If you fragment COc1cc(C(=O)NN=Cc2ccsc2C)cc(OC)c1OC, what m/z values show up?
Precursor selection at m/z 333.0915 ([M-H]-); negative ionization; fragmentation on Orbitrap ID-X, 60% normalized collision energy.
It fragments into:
137.0236 100
41.9980 34
152.0470 26
163.0266 25
102.0342 20
155.0341 20
178.0500 18
153.0185 17
109.0289 15
137.9951 9
247.0424 8
125.9951 8
180.0419 8
123.0081 8
162.0187 8
49.0078 7
149.0107 7
44.9977 6
134.0239 6
97.0111 5
